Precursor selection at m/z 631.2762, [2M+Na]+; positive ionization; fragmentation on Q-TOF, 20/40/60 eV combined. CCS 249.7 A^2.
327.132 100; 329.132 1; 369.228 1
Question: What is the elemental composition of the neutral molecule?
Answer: C16H20N2O4
Question: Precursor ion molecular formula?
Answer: C32H40N4NaO8+
Question: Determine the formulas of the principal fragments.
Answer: 327.132 C16H20N2NaO4+
